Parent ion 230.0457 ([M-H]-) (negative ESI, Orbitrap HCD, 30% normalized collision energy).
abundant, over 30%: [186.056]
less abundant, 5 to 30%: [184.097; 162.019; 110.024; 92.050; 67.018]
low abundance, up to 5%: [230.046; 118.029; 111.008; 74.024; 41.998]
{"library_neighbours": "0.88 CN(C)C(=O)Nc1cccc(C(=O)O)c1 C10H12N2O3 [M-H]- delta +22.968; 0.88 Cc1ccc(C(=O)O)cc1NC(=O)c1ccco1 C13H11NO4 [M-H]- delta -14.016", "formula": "C12H9NO4", "precursor_ion": "C12H8NO4-", "neutral_losses": "CO2 (carbon dioxide) to 186.056", "groups": "carboxylic acid, amide, benzene ring, furan", "smiles": "O=C(O)c1cccc(NC(=O)c2ccco2)c1", "name": "3-(furan-2-amido)benzoic acid"}
